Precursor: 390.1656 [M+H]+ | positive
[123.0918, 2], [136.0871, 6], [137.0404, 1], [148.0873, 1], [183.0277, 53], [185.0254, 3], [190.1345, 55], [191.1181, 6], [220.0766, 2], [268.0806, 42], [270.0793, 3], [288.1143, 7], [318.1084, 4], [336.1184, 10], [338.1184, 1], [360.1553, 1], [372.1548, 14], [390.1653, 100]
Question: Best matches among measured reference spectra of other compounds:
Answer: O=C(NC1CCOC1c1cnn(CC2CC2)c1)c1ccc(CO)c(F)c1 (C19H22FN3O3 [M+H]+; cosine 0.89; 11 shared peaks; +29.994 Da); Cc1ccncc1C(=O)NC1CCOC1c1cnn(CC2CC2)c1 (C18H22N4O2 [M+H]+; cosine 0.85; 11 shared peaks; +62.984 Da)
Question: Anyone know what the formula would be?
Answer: C20H24FN3O2S
Question: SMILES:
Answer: CSCc1cc(C(=O)NC2CCOC2c2cnn(CC3CC3)c2)ccc1F
Question: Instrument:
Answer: Bruker timsTOF Pro 2
Question: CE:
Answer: 20 eV
Question: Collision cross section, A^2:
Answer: 204.2
